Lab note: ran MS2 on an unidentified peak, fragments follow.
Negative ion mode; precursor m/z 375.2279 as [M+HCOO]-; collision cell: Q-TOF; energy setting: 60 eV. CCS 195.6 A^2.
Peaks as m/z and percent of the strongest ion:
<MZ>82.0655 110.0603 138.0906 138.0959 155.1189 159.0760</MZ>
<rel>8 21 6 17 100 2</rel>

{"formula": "C20H30N2O2", "smiles": "CC(CC(=O)NC1(C(=O)NCC)CCCC1)c1ccc(CC)cc1"}
